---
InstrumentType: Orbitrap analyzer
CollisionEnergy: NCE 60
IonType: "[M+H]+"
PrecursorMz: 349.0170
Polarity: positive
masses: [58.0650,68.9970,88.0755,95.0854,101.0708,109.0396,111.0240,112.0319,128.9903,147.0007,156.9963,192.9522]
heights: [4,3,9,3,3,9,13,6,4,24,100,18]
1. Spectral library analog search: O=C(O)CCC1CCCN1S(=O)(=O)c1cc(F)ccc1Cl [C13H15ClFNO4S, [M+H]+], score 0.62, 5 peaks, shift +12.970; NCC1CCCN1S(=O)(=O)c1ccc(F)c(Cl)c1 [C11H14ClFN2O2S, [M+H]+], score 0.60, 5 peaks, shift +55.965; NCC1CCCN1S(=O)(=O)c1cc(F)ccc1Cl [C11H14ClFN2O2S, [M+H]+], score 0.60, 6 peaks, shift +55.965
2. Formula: C11H10ClFN4O4S
3. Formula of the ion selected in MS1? C11H11ClFN4O4S+
4. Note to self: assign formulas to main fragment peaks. 192.9522 C6H3ClFO2S+, 128.9903 C6H3ClF+, 109.0396 C5H5N2O+
5. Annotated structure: O=C(O)c1cn(CCNS(=O)(=O)c2ccc(F)c(Cl)c2)nn1
